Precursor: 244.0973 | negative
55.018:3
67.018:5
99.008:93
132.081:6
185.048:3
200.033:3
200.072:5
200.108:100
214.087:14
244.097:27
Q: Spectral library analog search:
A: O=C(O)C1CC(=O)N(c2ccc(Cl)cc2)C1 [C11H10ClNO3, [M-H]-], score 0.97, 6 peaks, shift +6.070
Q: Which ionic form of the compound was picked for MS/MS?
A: [M-H]-
Q: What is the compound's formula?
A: C14H15NO3
Q: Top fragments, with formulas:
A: 214.087 C13H12NO2-; 200.108 C13H14NO-; 132.081 C9H10N-; 99.008 C4H3O3-; 67.018 C4H3O-
Q: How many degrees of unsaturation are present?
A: 8
Q: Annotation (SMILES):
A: O=C(O)C1CC(=O)N(c2ccc3c(c2)CCC3)C1
Q: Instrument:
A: Orbitrap ID-X
Q: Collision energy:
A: NCE 30
